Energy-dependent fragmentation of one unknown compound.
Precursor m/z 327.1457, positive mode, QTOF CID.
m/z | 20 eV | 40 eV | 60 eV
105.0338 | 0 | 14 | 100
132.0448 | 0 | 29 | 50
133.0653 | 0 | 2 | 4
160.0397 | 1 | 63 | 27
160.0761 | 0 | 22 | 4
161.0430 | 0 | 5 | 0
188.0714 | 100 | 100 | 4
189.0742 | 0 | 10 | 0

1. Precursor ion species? [M+H]+
2. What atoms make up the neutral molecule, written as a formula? C17H18N4O3
3. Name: N-[(5-cyclopropyl-1,3,4-oxadiazol-2-yl)methyl]-6-ethoxy-1H-indole-2-carboxamide
4. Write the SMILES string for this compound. CCOc1ccc2cc(C(=O)NCc3nnc(C4CC4)o3)[nH]c2c1
